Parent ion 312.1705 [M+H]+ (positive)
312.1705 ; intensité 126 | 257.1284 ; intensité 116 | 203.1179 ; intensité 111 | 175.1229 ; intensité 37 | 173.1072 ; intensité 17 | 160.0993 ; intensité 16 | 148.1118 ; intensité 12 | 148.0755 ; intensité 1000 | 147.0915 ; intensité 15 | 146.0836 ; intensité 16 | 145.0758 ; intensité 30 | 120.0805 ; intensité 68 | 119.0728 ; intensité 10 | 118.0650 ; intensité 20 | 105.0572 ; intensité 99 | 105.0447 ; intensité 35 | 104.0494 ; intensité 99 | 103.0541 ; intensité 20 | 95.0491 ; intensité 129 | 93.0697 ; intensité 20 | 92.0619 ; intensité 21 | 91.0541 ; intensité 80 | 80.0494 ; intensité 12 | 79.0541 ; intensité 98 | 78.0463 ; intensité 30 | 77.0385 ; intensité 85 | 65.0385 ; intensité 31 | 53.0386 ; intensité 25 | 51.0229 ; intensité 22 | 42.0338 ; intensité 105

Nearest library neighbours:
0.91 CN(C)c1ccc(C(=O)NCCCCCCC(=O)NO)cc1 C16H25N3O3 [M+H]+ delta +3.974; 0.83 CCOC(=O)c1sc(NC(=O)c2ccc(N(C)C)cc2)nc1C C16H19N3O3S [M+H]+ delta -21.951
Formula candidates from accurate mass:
C18H21N3O2 (-0.5 ppm), C13H24F3N3S (-3.5 ppm), C11H18FN9O (+4.5 ppm); 13 CHNOPSFCl formulas within 5 ppm
Predicted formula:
C18H21N3O2
Precursor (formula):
C18H22N3O2+
Tentative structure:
Cc1cc(OC2CN(C(=O)c3cccc(N(C)C)c3)C2)ccn1
Instrument:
Orbitrap ID-X, MSn scans merged into one pseudo-MS2
Collision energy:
merged NCE 15/20/30/40/60
